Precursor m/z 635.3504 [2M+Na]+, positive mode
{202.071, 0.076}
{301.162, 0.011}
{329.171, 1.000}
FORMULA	C14H22N6O2
PRECURSOR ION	C28H44N12NaO4+
SMILES	O=C(NCc1nnnn1CC1CC1)N1CCOCC1C1CC1
NAME	3-cyclopropyl-N-{[1-(cyclopropylmethyl)-1H-1,2,3,4-tetrazol-5-yl]methyl}morpholine-4-carboxamide
INSTRUMENT	Bruker timsTOF Pro 2
COLLISION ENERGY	40 eV
CCS	251.5
